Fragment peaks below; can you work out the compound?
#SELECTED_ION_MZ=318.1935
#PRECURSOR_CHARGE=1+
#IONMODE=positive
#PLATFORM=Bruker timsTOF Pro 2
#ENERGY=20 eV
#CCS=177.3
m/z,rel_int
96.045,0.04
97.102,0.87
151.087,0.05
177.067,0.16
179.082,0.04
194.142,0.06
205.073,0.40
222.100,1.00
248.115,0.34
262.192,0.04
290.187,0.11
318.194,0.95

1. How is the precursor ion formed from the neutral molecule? [M+H]+
2. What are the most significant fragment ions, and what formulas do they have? 248.115 C11H14N5O2+, 222.100 C9H12N5O2+, 205.073 C9H9N4O2+, 97.102 C7H13+, 96.045 C5H6NO+
3. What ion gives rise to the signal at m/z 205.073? C9H9N4O2+
4. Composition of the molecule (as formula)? C16H23N5O2
5. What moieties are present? amide; pyrrolidine
6. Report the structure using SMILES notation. Cc1cc(Cn2nnc(C(=O)N3C(C)CCC3(C)C)c2C)on1
7. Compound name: 5-methyl-1-[(3-methyl-1,2-oxazol-5-yl)methyl]-4-(2,2,5-trimethylpyrrolidine-1-carbonyl)-1H-1,2,3-triazole
